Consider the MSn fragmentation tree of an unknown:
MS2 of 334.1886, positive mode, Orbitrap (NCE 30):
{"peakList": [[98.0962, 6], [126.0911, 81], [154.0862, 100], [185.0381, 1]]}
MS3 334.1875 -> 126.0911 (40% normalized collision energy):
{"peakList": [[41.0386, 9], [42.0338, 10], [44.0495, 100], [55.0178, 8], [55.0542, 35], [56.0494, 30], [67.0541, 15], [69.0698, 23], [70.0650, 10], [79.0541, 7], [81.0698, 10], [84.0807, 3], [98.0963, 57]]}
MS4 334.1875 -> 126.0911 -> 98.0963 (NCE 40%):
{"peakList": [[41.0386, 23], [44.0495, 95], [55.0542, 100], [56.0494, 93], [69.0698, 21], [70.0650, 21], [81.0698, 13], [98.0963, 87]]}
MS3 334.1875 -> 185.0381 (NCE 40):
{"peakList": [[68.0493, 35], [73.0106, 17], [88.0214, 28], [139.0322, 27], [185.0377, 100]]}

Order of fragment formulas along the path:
C16H24N5O3+ -(C9H12N4O2)-> C7H12NO+ -(CO)-> C6H12N+
1. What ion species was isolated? [M+H]+
2. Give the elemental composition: C16H23N5O3
3. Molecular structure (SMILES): O=C(CN1CCCCCC1=O)NC1CCN(c2ncc[nH]c2=O)C1
